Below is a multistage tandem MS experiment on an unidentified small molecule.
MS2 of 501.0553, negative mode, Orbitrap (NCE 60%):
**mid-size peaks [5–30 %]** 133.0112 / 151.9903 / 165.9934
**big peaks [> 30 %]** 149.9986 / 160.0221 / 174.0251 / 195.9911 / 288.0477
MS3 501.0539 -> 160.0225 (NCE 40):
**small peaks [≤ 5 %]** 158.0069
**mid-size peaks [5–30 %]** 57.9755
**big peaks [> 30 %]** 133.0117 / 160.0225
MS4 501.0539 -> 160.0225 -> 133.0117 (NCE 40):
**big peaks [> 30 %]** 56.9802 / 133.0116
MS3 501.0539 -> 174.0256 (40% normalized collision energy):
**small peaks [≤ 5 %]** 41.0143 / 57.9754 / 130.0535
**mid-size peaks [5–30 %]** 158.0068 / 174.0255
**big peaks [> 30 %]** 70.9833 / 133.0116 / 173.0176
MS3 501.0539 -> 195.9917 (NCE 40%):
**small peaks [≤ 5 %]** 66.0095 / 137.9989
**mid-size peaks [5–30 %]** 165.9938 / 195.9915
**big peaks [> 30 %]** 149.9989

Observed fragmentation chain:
C24H14ClN6O3S- -(C15H8ClN5O3)-> C9H6NS- -(CHN)-> C8H5S-
1. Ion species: [M-H]-
2. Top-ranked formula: C24H15ClN6O3S
3. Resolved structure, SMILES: O=c1c(N=Nc2ccc(Cl)c([N+](=O)[O-])c2)c(-c2ccccc2)[nH]n1-c1nc(-c2ccccc2)cs1
